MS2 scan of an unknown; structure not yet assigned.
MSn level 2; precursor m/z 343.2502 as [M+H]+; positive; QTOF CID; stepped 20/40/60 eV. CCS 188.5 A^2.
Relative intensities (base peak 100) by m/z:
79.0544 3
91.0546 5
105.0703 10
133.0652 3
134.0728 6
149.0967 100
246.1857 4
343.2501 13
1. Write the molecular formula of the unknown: C20H30N4O
2. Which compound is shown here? 3-[(3,5-dimethyl-1H-1,2,4-triazol-1-yl)methyl]-1-[(4-methoxy-3,5-dimethylphenyl)methyl]piperidine
3. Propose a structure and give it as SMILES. COc1c(C)cc(CN2CCCC(Cn3nc(C)nc3C)C2)cc1C
